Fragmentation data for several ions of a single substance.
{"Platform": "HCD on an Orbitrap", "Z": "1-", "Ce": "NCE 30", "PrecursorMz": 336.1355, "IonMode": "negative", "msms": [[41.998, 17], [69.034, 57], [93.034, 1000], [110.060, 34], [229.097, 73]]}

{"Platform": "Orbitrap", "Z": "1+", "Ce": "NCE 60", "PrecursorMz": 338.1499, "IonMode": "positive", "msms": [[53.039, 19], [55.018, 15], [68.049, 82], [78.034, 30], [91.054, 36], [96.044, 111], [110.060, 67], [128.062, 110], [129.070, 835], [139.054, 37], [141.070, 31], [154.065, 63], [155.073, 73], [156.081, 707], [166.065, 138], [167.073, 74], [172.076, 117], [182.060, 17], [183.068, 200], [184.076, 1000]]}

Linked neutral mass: 337.1428 from 336.1355 as [M-H]-; 337.1426 from 338.1499 as [M+H]+
Formula	C19H19N3O3
Fragments	from the [M+H]+ precursor, 184.076 C12H10NO+; 183.068 C12H9NO+; 172.076 C11H10NO+; 166.065 C12H8N+; 156.081 C11H10N+
Smiles	Cc1noc(C)c1CC(=O)NCc1cccnc1Oc1ccccc1
Name	2-(3,5-DIMETHYL-1,2-OXAZOL-4-YL)-N-[(2-PHENOXYPYRIDIN-3-YL)METHYL]ACETAMIDE
